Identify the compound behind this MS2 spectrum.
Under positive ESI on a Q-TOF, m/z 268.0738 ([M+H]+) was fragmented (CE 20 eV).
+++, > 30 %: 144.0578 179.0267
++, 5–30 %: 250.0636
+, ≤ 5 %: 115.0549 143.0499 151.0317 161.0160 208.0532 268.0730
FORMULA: C13H14ClNO3
SMILES: O=C(O)CCNC(=O)C1CC1c1ccccc1Cl
